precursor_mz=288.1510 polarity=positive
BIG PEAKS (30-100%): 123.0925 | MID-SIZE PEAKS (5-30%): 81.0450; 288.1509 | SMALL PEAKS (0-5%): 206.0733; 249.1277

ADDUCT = [M+H]+
NEUTRAL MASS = 287.1434
FORMULA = C16H18FN3O
PRECURSOR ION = C16H19FN3O+
FRAGMENTS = 249.1277 C13H16FN3O+, 81.0450 C4H5N2+
SMILES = C#CCOc1cc(F)ccc1NCc1nccn1C(C)C
INSTRUMENT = Bruker timsTOF Pro 2
COLLISION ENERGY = 20 eV
CCS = 165.5
